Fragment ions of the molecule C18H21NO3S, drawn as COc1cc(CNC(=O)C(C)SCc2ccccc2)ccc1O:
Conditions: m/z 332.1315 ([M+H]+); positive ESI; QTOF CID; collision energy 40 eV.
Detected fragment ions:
91.0547	16
94.0421	5
122.0369	12
137.0605	100
167.0867	2
